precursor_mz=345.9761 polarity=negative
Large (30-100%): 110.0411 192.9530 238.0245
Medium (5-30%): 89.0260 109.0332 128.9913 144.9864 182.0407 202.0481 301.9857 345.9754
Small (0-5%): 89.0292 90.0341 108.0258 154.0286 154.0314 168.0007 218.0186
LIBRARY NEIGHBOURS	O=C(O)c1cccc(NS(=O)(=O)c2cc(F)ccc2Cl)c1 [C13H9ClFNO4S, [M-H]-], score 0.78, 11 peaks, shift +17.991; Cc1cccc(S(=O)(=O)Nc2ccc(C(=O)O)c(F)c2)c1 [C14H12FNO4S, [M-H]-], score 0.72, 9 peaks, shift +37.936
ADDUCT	[M-H]-
NEUTRAL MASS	346.9831
CANDIDATE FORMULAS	C13H8ClF2NO4S (+0.9 ppm), C10H7F5NO3PS (+8.5 ppm), C9H4ClF2N7O2S (+8.6 ppm); 107 CHNOPSFCl formulas within 10 ppm
FORMULA	C13H8ClF2NO4S
GROUPS	carboxylic acid; aniline nitrogen; sulfonamide; benzene ring; aryl fluoride; aryl chloride
SMILES	O=C(O)c1cc(NS(=O)(=O)c2cc(F)cc(Cl)c2)ccc1F
NAME	5-(3-chloro-5-fluorobenzenesulfonamido)-2-fluorobenzoic acid
INSTRUMENT	Bruker timsTOF Pro 2
COLLISION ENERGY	40 eV
CCS	167.7
